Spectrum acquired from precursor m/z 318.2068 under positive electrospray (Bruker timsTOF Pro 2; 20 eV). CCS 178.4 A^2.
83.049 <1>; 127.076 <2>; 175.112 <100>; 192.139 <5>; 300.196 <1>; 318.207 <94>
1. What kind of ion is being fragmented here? [M+H]+
2. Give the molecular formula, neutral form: C19H27NO3
3. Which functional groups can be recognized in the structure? amide; methoxy; benzene ring
4. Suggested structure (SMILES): c1cc(OC)cc2c1C(CNC(=O)CCC1CCOC1)CCC2
